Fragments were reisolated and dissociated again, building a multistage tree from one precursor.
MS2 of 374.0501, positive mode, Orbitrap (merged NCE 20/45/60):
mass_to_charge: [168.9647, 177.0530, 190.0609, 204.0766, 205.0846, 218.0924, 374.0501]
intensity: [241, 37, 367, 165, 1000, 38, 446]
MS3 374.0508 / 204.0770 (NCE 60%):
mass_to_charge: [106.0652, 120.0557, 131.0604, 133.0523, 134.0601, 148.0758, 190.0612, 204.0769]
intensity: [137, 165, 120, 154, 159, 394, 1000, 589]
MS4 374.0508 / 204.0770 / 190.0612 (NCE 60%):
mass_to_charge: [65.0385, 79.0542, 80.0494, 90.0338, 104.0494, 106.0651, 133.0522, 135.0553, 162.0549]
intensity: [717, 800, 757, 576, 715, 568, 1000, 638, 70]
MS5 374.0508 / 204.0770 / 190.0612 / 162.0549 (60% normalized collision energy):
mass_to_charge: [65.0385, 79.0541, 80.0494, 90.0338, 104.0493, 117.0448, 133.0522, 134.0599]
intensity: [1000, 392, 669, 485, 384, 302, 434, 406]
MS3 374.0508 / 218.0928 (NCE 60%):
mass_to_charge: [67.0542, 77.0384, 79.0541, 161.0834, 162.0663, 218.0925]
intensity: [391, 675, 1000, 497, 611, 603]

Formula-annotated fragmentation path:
C17H17BrN3O2+, minus C7H7Br gives C10H10N3O2+, minus CH2 gives C9H8N3O2+, minus N2 gives C9H8NO2+
C17H17BrN3O2+, minus C6H5Br gives C11H12N3O2+
ADDUCT	[M+H]+
FORMULA	C17H16BrN3O2
SMILES	O=c1[nH]n2c(=O)c3c([nH]c2c1Cc1cccc(Br)c1)CCCC3
